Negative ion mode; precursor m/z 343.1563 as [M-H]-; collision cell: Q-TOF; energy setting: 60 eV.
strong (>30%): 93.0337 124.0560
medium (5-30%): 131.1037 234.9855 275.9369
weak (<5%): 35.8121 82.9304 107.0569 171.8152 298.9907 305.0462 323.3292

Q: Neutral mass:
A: 344.1649
Q: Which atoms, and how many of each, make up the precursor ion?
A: C18H20FN4O2-
Q: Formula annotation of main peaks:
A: 124.0560 C7H7FN-; 93.0337 C6H5O-
Q: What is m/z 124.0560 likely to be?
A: C7H7FN-
Q: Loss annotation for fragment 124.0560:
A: C11H13N3O2
Q: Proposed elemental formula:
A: C18H21FN4O2
Q: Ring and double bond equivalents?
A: 10
Q: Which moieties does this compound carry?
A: amide, lactam, benzene ring, pyrazole, aryl fluoride
Q: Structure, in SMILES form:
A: Cc1cc(F)cc(NC(=O)C2CCC(=O)N(C)C2c2cnn(C)c2)c1
Q: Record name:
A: N-(3-fluoro-5-methylphenyl)-1-methyl-2-(1-methyl-1H-pyrazol-4-yl)-6-oxopiperidine-3-carboxamide
